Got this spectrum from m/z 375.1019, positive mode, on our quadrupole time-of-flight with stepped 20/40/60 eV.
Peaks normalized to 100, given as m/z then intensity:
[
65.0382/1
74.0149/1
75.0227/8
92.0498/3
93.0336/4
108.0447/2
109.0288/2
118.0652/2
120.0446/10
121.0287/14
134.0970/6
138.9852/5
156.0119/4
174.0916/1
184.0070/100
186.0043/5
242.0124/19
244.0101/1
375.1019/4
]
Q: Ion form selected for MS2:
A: [M+H]+
Q: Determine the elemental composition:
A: C18H18N2O5S
Q: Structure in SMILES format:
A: NS(=O)(=O)c1ccc(C(=O)OCC(=O)N2CCCc3ccccc32)cc1
